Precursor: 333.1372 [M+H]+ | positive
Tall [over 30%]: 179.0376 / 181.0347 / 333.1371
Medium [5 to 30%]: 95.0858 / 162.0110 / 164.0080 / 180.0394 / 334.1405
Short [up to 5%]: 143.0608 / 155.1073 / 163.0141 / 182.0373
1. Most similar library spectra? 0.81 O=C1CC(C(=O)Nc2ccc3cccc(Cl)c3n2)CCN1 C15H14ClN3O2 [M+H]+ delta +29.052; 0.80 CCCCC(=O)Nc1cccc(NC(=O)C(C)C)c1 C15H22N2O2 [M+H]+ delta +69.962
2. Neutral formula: C18H21ClN2O2
3. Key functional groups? amide; benzene ring; pyridine; aryl chloride
4. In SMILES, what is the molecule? CCC1CC(CC(=O)Nc2ccc3cccc(Cl)c3n2)CCO1
5. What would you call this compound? N-(8-chloroquinolin-2-yl)-2-(2-ethyloxan-4-yl)acetamide
6. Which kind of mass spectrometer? Bruker timsTOF Pro 2
7. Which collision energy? 20/40/60 eV combined
8. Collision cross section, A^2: 182.4
